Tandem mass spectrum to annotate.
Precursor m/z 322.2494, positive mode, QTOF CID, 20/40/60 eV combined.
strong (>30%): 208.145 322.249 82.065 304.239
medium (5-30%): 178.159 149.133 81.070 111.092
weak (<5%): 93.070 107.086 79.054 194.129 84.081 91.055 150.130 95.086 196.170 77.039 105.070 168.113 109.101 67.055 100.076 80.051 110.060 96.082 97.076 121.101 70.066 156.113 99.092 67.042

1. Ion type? [M+H]+
2. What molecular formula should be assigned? C18H31N3O2
3. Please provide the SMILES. CCN(CCC#N)C(=O)CN1CCCC1C1CCCCC1(C)O
